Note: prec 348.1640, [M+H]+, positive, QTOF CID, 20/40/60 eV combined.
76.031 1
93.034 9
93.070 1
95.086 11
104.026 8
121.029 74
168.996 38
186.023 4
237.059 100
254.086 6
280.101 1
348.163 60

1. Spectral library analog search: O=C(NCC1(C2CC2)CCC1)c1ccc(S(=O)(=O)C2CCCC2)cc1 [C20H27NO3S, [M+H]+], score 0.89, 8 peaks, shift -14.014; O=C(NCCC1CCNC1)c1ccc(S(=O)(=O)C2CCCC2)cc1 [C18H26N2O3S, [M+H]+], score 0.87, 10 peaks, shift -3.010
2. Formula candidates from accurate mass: C14H20F3N5O2 (-0.5 ppm), C19H25NO3S (+3.5 ppm), C16H29NO3S2 (-6.2 ppm), C16H27ClFN3S (-8.9 ppm); 48 CHNOPSFCl formulas within 10 ppm
3. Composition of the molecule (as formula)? C19H25NO3S
4. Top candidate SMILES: C1CCCC1S(=O)(=O)c1ccc(C(=O)NCC2(C3CC3)CC2)cc1
